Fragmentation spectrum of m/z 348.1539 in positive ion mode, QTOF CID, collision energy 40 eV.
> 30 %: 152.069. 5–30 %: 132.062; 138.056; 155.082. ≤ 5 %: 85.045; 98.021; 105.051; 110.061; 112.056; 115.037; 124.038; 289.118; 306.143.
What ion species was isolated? [M+H]+. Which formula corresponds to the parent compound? C15H20F3N3O3. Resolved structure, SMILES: CCCc1nc(C(=O)NC2CCC(C(F)(F)F)N(C(C)=O)C2)co1. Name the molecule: N-[1-acetyl-6-(trifluoromethyl)piperidin-3-yl]-2-propyl-1,3-oxazole-4-carboxamide.
